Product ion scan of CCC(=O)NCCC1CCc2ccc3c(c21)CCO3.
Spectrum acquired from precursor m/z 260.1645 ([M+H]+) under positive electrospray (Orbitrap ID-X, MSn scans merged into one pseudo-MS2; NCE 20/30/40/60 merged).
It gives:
204.138/1.000 = C13H18NO+
159.080/0.473 = C11H11O+
187.112/0.454 = C13H15O+
260.165/0.278 = C16H22NO2+
133.065/0.139 = C9H9O+
158.073/0.098 = C11H10O+
172.088/0.090 = C12H12O+
131.086/0.085 = C10H11+
